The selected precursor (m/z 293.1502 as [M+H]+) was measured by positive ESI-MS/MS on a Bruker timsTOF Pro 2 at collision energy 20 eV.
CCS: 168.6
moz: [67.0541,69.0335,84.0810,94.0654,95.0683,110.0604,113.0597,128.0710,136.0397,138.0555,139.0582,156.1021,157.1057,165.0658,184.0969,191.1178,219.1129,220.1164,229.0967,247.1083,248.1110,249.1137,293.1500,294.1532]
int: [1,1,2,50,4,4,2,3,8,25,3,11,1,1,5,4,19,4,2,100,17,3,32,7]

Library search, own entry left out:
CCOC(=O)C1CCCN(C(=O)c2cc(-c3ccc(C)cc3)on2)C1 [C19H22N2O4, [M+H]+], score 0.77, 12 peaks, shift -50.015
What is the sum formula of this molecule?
C15H20N2O4
Exercise: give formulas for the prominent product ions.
247.1083 C13H15N2O3+, 219.1129 C12H15N2O2+, 191.1178 C11H15N2O+, 184.0969 C9H14NO3+, 156.1021 C8H14NO2+, 138.0555 C7H8NO2+, 136.0397 C7H6NO2+, 94.0654 C6H8N+
Compound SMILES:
CCOC(=O)C1CCCN(C(=O)c2cc(C3CC3)on2)C1
What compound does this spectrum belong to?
ethyl 1-(5-cyclopropyl-1,2-oxazole-3-carbonyl)piperidine-3-carboxylate
